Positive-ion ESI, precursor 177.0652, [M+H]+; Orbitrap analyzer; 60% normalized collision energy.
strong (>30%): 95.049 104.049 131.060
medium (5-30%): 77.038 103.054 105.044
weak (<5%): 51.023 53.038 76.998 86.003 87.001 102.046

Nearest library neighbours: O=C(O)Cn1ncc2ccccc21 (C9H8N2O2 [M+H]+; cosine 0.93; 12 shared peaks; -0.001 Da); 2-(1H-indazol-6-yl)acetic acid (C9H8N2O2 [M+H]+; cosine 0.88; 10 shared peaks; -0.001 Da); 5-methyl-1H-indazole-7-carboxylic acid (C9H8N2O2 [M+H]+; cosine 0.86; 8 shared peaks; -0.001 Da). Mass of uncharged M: 176.0586. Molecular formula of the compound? C9H8N2O2. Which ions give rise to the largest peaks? 131.060 C8H7N2+, 77.038 C6H5+. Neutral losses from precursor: CH2O2 (formic acid (or H2O + CO)) to 131.060. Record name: 2-(1H-indazol-3-yl)acetic acid. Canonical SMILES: O=C(O)Cc1[nH]nc2ccccc12.
